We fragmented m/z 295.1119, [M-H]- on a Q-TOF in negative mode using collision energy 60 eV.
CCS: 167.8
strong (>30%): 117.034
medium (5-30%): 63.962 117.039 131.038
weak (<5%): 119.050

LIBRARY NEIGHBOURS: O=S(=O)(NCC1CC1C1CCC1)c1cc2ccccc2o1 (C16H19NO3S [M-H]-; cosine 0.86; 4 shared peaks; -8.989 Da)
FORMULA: C14H20N2O3S
PRECURSOR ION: C14H19N2O3S-
FRAGMENTS: 119.050 C8H7O-; 117.034 C8H5O-; 63.962 O2S-
SMILES: CCCCC(CN)NS(=O)(=O)c1cc2ccccc2o1
NAME: N-(1-aminohexan-2-yl)-1-benzofuran-2-sulfonamide
